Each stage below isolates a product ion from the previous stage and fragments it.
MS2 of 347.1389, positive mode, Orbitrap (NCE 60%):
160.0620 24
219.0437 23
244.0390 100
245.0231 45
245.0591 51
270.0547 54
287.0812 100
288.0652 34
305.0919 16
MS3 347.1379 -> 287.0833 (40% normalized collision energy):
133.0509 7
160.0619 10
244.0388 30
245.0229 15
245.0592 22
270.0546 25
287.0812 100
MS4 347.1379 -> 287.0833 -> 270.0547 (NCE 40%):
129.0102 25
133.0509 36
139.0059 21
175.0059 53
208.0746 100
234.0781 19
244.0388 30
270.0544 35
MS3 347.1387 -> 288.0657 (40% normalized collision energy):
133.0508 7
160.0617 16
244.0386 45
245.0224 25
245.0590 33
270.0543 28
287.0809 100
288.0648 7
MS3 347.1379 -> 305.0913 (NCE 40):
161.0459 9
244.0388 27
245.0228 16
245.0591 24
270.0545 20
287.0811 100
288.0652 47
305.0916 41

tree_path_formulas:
C16H20ClN6O+ -(C3H9N)-> C13H11ClN5O+
C16H20ClN6O+ -(C3H6)-> C13H14ClN6O+
{"adduct": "[M+H]+", "formula": "C16H19ClN6O", "smiles": "CC(C)n1cnc2c(Nc3cccc(Cl)c3)nc(NCCO)nc21"}
